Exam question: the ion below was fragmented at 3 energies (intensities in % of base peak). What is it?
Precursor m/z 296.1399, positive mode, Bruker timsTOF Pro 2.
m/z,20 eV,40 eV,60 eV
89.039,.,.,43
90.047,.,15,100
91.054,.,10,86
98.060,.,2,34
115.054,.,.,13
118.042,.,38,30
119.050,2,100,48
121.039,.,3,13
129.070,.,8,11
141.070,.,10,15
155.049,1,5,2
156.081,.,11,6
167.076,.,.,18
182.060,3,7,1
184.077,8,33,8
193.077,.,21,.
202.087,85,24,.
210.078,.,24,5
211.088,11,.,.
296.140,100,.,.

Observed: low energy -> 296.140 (C17H18N3O2+) base peak; high energy -> 90.047 (C7H6+) base peak.
{"adduct": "[M+H]+", "fragments": "211.088 C13H11N2O+, 210.078 C13H10N2O+, 202.087 C12H12NO2+, 193.077 C13H9N2+, 184.077 C12H10NO+, 156.081 C11H10N+, 129.070 C10H9+, 121.039 C6H5N2O+", "formula": "C17H17N3O2", "smiles": "O=C(Nc1cccnc1)c1cccc(CN2CCCC2=O)c1"}
